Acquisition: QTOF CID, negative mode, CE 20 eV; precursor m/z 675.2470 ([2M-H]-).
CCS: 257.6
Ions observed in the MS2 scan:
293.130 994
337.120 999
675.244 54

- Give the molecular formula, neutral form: C19H18N2O4
- Structure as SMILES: CN1C(=O)CCc2cc(C(=O)Nc3cccc(CC(=O)O)c3)ccc21
